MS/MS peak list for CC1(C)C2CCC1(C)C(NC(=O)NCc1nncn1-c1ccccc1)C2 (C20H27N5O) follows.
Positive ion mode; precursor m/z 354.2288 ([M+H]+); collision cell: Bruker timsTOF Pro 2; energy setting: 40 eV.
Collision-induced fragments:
High, 30-100%:
201.078 [C10H9N4O+]; 175.099 [C9H11N4+]; 158.072 [C9H8N3+]; 146.072 [C8H8N3+]
Mid, 5-30%:
131.061
Low, 0-5%:
218.104 [C10H12N5O+]; 137.133 [C10H17+]; 81.071 [C6H9+]
Collision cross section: 194.4
